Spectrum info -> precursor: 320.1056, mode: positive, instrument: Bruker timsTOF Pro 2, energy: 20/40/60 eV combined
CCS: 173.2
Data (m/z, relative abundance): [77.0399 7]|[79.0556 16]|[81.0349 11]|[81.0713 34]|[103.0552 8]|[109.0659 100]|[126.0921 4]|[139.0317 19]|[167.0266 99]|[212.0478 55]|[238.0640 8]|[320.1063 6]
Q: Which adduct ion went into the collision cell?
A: [M+H]+
Q: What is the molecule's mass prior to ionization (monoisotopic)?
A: 319.0975
Q: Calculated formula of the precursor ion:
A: C17H19ClNO3+
Q: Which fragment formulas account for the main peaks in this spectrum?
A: 212.0478 C10H11ClNO2+; 167.0266 C9H8ClO+; 139.0317 C8H8Cl+; 109.0659 C7H9O+; 103.0552 C8H7+; 81.0713 C6H9+; 81.0349 C5H5O+; 79.0556 C6H7+
Q: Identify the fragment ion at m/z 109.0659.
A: C7H9O+
Q: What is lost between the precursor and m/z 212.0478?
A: C7H8O
Q: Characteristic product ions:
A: 77.0399 = phenyl
Q: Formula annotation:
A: C17H18ClNO3
Q: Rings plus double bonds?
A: 9
Q: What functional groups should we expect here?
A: amide, benzene ring, furan, aryl chloride
Q: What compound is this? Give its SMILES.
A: c1ccc(CC(C)NC(=O)Cc2cc(Cl)cc3c2OCC3)o1
Q: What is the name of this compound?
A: 2-(5-chloro-2,3-dihydro-1-benzofuran-7-yl)-N-[1-(furan-2-yl)propan-2-yl]acetamide
